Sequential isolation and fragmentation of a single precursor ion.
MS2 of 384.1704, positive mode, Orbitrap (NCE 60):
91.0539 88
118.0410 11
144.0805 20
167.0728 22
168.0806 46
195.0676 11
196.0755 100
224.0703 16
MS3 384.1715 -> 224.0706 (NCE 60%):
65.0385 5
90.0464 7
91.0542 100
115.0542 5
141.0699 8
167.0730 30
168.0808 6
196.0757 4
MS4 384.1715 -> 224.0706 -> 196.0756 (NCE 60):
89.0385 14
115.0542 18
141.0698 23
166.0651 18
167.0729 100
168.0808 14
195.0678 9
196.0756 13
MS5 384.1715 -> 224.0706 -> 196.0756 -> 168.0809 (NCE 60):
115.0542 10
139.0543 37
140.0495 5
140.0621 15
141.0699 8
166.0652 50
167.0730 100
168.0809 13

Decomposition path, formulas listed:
C24H22N3O2+ -(C10H12N2)-> C14H10NO2+ -(CO)-> C13H10NO+ -(CO)-> C12H10N+
adduct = [M+H]+
formula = C24H21N3O2
smiles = O=C(NCCc1c[nH]c2ccccc12)c1cc2occc2n1Cc1ccccc1
